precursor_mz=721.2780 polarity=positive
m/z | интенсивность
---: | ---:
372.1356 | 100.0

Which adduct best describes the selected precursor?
[2M+Na]+
Suggest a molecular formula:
C17H23N3O3S
MS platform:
Bruker timsTOF Pro 2
Energy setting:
40 eV
Collision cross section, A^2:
262.8
